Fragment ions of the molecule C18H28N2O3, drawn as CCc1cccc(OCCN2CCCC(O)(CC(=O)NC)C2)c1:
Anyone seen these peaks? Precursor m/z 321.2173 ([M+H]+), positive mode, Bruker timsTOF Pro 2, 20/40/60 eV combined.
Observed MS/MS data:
- Dominant (over 30%): 244.1701	303.2070	321.2177
- Intermediate (5 to 30%): 80.0497	82.0656	94.0652	95.0731	96.0806	108.0812	121.0654	122.0968	123.1044	126.0918	138.0917	178.1233	272.1643
